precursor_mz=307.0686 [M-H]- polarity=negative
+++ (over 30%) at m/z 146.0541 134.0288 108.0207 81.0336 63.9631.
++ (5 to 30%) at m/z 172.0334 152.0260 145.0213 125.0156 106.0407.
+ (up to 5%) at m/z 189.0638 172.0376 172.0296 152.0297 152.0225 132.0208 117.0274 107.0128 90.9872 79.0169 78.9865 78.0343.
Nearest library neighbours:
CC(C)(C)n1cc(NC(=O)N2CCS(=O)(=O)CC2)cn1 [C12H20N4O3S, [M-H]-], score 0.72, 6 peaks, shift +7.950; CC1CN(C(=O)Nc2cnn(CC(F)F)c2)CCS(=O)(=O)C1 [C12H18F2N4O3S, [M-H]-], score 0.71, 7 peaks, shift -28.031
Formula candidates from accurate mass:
C10H14F2N4O3S (+1.3 ppm), C8H19F2N2O4PS (-4.0 ppm), C11H17ClN2O6 (-5.3 ppm), C8H11F3N8S (-6.7 ppm); 70 CHNOPSFCl formulas within 10 ppm
Which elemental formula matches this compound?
C10H14F2N4O3S
Proposed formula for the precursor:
C10H13F2N4O3S-
Fragment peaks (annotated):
146.0541 C5H6F2N3-; 134.0288 C4H8NO2S-; 108.0207 C4H2N3O-; 81.0336 C5H5O-; 63.9631 O2S-
Functional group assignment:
sulfone, urea, pyrazole
Candidate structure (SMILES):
O=C(Nc1cnn(CC(F)F)c1)N1CCS(=O)(=O)CC1
Instrument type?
Bruker timsTOF Pro 2
Which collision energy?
40 eV
CCS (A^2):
167.8
